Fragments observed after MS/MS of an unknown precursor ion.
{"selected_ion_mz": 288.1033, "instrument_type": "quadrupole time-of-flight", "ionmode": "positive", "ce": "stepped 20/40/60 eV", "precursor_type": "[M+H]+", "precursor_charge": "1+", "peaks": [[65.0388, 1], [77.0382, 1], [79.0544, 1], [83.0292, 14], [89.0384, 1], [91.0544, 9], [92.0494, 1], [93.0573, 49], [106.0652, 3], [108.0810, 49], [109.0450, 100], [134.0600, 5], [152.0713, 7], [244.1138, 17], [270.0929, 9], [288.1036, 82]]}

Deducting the [M+H]+ adduct from the precursor gives 288.1033 - 1.0073 = 287.0960 Da.
A 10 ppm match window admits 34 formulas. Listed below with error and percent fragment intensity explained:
C16H14FNO3 +0.9 ppm, 99%
C13H15F2NO4 -3.1 ppm, 90%
C9H11F2N7O2 +6.3 ppm, 90%
The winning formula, C16H14FNO3, shows a +0.9 ppm deviation and RDBE 10.
Which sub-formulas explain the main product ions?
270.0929 C16H13FNO2+, loss of water (H2O)
244.1138 C15H15FNO+, loss of carbon dioxide (CO2)
134.0600 C8H8NO+, loss of C8H7FO2
109.0450 C7H6F+, loss of C9H9NO3; fluorobenzyl
108.0810 C7H10N+, loss of C9H5FO3
93.0573 C6H7N+, loss of C10H8FO3
91.0544 C7H7+, loss of C9H8FNO3; benzyl/tropylium
Annotated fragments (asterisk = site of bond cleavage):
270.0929 *C(=O)c1ccc(NC(=O)Cc2ccccc2F)c(C)c1
244.1138 *c1ccc(NC(=O)Cc2ccccc2F)c(C)c1
109.0450 *Cc1ccccc1F
108.0810 *Nc1ccc(*)cc1C
Compound: Cc1cc(C(=O)O)ccc1NC(=O)Cc1ccccc1F; Formula: C16H14FNO3
